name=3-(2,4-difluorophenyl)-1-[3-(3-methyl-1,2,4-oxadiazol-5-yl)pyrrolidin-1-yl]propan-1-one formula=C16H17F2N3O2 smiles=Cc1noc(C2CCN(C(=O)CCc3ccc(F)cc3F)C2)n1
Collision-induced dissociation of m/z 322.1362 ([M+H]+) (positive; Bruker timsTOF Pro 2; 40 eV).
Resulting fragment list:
#ProductMz, int (%)
68.050, 2.7
69.034, 6.5
70.065, 17.0
80.050, 2.3
82.052, 2.2
97.076, 9.6
98.060, 24.8
101.039, 10.8
121.045, 19.3
125.071, 65.8
127.036, 73.8
141.051, 100.0
154.098, 74.1
